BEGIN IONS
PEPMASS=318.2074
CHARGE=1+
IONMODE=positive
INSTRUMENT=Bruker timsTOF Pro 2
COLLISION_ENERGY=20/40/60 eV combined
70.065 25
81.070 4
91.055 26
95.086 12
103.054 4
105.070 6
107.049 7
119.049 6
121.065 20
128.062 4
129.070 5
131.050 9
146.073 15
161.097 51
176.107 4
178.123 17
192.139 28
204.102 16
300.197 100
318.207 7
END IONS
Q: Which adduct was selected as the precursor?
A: [M+H]+
Q: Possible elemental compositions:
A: C19H27NO3 (+3.2 ppm), C9H25F2N7O3 (+4.5 ppm), C13H28N5O2P (+6.5 ppm), C12H24FN7O2 (+8.1 ppm); 12 CHNOPSFCl formulas within 10 ppm
Q: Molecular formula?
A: C19H27NO3
Q: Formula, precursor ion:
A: C19H28NO3+
Q: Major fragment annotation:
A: 300.197 C19H26NO2+, 192.139 C12H18NO+, 161.097 C11H13O+, 91.055 C7H7+, 70.065 C4H8N+
Q: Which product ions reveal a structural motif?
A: 91.055 = benzyl/tropylium; 70.065 = pyrrolinium (proline/pyrrolidine immonium)
Q: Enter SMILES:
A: C1CCCCC1(O)CC(=O)N1CCCC1c1ccccc1OC
